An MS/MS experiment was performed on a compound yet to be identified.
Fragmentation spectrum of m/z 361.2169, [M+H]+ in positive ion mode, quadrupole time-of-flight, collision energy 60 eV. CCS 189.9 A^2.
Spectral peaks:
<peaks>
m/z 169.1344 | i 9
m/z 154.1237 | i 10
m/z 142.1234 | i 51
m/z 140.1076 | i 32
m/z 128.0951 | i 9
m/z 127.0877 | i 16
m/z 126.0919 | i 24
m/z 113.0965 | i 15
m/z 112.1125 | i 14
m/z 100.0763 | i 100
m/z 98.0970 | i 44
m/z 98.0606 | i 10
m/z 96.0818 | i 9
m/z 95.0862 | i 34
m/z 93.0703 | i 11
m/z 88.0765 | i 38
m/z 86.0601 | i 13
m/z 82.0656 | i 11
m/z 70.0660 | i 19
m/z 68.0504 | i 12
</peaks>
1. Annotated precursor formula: C17H33N2O4S+
2. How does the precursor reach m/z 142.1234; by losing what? C9H17NO3S
3. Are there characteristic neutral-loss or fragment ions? 100.0763 = methylene-morpholinium, 70.0660 = pyrrolinium (proline/pyrrolidine immonium)
4. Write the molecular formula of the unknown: C17H32N2O4S
5. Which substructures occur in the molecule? tertiary amine; sulfonamide; morpholine; pyrrolidine
6. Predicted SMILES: CCC1CN(S(=O)(=O)CCC2CCOCC2)CC1N1CCOCC1
